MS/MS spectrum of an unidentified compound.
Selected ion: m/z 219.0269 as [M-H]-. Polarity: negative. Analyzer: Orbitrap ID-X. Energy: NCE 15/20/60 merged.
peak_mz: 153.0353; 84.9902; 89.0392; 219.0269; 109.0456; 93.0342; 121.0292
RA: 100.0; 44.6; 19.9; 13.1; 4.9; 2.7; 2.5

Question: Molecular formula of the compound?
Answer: C9H7F3O3
Question: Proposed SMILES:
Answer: O=C(O)c1ccc(COC(F)(F)F)cc1
Question: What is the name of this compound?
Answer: 4-[(TRIFLUOROMETHOXY)METHYL]BENZOIC ACID
